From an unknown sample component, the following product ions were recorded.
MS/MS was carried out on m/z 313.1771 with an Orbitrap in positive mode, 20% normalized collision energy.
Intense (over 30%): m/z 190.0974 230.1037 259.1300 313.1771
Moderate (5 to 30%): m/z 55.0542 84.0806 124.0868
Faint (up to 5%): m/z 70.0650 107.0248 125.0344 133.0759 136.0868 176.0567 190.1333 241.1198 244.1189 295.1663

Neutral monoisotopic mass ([M+H]+): 313.1771 - 1.0073 = 312.1698 Da
5 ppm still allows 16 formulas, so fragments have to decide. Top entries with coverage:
C16H20N6O -0.1 ppm, 97%
C12H25FN2O6 +0.5 ppm, 70%
C8H22ClFN10 -1.0 ppm, 70%
C16H28N2S2 +1.4 ppm, 69%
The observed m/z 190.0974 matches C10H12N3O+, which is contained in C16H20N6O and absent from C12H25FN2O6.
Fragment-based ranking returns C16H20N6O; error = -0.1 ppm, RDBE = 10.
Proposed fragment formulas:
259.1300 C12H15N6O+, loss of C4H6
190.0974 C10H12N3O+, loss of C6H9N3
136.0868 C7H10N3+, loss of C9H11N3O
124.0868 C6H10N3+, loss of C10H11N3O
84.0806 C5H10N+, loss of C11H11N5O; tetrahydropyridinium (piperidine type)
55.0542 C4H7+, loss of C12H14N6O
Top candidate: 2-{2-[4-(CYCLOPROPYLMETHYL)-4H-1,2,4-TRIAZOL-3-YL]PIPERIDINE-1-CARBONYL}PYRAZINE, C16H20N6O, SMILES C1CCCC(c2nncn2CC2CC2)N1C(=O)c1cnccn1
